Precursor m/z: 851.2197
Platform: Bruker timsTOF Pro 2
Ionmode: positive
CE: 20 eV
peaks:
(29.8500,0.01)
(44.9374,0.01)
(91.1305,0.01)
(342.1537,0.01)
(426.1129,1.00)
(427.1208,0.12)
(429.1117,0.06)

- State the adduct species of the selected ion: [2M+H]+
- Determine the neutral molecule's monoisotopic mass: 425.1045
- Which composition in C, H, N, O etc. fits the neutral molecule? C21H19N3O5S
